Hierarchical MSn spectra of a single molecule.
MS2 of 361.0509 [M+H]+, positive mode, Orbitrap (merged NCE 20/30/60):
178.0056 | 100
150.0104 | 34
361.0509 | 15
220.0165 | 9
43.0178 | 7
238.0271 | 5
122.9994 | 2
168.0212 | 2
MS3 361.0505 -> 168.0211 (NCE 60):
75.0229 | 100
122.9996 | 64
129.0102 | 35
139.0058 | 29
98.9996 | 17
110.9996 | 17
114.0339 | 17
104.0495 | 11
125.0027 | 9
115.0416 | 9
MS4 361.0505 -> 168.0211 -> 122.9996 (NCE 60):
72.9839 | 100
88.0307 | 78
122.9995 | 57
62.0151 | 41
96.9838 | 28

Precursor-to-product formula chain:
C18H15Cl2N2O2+ -(C10H8ClNO)-> C8H7ClNO+ -(CH3NO)-> C7H4Cl+
- Based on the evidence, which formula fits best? C18H14Cl2N2O2
- Molecule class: Anilides
- Proposed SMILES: c1ccc(Cl)c(-c2noc(C)c2C(=O)N(C)c2ccc(Cl)cc2)c1
- Compound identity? TGR5 Receptor Agonist
